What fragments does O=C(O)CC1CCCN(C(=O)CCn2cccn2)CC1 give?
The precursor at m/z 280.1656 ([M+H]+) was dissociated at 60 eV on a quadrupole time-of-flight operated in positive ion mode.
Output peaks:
69.045 5 <C3H5N2+>
77.039 6 <C6H5+>
79.055 8 <C6H7+>
81.058 3 <C5H7N+>
81.070 9 <C6H9+>
91.055 2 <C7H7+>
93.071 5 <C7H9+>
94.066 4 <C6H8N+>
95.086 12 <C7H11+>
96.082 100 <C6H10N+>
98.097 5 <C6H12N+>
112.113 10 <C7H14N+>
123.082 5 <C8H11O+>
138.092 3 <C8H12NO+>
140.108 32 <C8H14NO+>
158.119 2 <C8H16NO2+>
